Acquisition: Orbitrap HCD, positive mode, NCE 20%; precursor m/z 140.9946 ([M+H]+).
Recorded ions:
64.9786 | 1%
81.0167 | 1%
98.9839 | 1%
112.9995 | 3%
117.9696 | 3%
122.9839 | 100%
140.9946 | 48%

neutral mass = 139.9875
formula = C2H5O5P
precursor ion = C2H6O5P+
